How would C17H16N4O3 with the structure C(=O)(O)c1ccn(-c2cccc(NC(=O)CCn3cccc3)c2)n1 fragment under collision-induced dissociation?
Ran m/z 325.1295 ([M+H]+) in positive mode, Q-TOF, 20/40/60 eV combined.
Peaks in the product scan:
# Large, over 30%
80.0500; 307.1194; 186.0665; 122.0604
# Medium, 5 to 30%
204.0771; 325.1279; 184.0870; 240.0774; 94.0292; 141.0450; 157.0637; 131.0611; 212.0458; 142.0529; 158.0708
